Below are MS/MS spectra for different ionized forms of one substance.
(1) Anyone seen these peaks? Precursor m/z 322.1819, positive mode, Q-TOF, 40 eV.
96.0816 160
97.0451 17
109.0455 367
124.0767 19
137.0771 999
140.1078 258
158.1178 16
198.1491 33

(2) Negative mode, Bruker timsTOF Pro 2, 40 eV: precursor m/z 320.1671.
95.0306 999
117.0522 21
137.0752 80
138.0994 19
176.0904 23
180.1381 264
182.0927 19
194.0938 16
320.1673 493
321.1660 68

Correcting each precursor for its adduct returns 321.1746 from 322.1819 as [M+H]+; 321.1744 from 320.1671 as [M-H]-.
State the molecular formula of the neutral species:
C18H24FNO3
Identify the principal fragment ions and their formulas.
from the [M+H]+ precursor, 198.1491 C11H20NO2+; 140.1078 C8H14NO+; 137.0771 C9H10F+; 109.0455 C7H6F+; 96.0816 C6H10N+
Top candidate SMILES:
CC(C)(C(=O)N1CCCC(CCC(=O)O)C1)c1ccc(F)cc1
